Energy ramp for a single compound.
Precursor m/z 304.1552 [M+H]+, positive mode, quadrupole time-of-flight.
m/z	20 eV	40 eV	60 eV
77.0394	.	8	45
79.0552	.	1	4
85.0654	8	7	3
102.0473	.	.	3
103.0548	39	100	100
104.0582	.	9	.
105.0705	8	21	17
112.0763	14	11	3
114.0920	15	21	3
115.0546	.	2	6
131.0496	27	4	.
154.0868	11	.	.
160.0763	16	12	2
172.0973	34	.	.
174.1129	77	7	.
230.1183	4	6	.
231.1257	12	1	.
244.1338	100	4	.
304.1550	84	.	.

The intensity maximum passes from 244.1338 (C15H18NO2+) at low energy to 103.0548 (C8H7+) at high energy.
- What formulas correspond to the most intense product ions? 244.1338 C15H18NO2+, 231.1257 C14H17NO2+, 174.1129 C8H16NO3+, 172.0973 C8H14NO3+, 160.0763 C10H10NO+, 154.0868 C8H12NO2+, 131.0496 C9H7O+, 114.0920 C6H12NO+
- Neutral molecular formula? C17H21NO4
- What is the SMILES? O=C(O)CCN(CC1CCCO1)C(=O)C1Cc2ccccc21
